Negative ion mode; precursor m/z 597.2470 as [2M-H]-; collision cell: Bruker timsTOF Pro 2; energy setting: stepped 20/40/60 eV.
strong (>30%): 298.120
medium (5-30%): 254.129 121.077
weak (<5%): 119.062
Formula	C16H17N3O3
Precursor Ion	C32H33N6O6-
Fragments	298.120 C16H16N3O3-, 254.129 C15H16N3O-, 121.077 C7H9N2-
Groups	carboxylic acid; amide; benzene ring; pyrazole
Smiles	Cc1ccc(NC(=O)c2cnn3c2CCCC3)cc1C(=O)O
